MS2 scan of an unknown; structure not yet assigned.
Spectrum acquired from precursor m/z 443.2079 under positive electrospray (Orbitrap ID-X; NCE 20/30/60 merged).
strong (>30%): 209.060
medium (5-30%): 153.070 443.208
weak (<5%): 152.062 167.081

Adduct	[M+H]+
Neutral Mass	442.2005
Precursor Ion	C26H27N4O3+
Fragments	209.060 C14H9O2+, 153.070 C12H9+
Formula	C26H26N4O3
Groups	amide; ketone; benzene ring; piperazine; pyrazole
Smiles	O=C(c1ccccc1)c1ccccc1C(=O)N1CCN(C(=O)c2cc3n(n2)CCCC3)CC1
